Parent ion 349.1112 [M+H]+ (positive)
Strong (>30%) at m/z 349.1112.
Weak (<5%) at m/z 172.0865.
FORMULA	C19H16N4OS
SMILES	Cn1cc(-c2ccc(CNC(=O)c3cc4ccccc4s3)cn2)cn1
INSTRUMENT	Orbitrap ID-X
COLLISION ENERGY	20% (normalized)
